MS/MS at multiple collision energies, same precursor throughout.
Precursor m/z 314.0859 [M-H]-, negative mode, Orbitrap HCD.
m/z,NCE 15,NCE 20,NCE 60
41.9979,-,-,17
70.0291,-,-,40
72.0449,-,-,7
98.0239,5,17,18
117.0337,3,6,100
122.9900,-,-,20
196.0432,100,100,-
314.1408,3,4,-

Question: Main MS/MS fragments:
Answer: 196.0432 C9H10NO2S-; 41.9979 CNO-
Question: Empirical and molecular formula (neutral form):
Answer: C17H17NO3S
Question: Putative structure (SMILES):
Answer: CC(O)(CNC(=O)Cc1ccsc1)c1cc2ccccc2o1
